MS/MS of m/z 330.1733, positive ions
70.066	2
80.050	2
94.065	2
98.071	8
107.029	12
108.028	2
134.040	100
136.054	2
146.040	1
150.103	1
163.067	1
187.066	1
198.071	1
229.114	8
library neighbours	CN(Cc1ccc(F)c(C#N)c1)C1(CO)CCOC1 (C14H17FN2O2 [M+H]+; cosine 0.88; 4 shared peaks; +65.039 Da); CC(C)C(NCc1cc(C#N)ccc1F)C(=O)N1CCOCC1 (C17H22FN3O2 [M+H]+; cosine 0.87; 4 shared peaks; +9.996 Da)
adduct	[M+H]+
formula	C17H20FN5O
fragments	229.114 C14H14FN2+; 134.040 C8H5FN+; 107.029 C7H4F+; 98.071 C4H8N3+
name	4-fluoro-2-({3-hydroxy-3-[(4-methyl-4H-1,2,4-triazol-3-yl)methyl]piperidin-1-yl}methyl)benzonitrile
smiles	Cn1cnnc1CC1(O)CCCN(Cc2cc(F)ccc2C#N)C1
instrument	Bruker timsTOF Pro 2
collision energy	60 eV
ccs	171.5
